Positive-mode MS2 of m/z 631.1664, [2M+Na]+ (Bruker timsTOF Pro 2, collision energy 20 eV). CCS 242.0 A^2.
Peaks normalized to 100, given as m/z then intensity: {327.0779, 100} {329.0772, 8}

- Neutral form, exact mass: 304.0882
- What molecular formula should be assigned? C15H16N2O3S
- Double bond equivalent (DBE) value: 9
